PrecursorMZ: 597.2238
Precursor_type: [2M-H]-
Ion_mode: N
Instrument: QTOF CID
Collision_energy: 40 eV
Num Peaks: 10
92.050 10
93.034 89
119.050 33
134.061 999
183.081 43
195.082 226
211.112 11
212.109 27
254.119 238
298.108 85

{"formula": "C17H17NO4", "smiles": "CC(NC(=O)CC(=O)O)c1ccccc1Oc1ccccc1"}
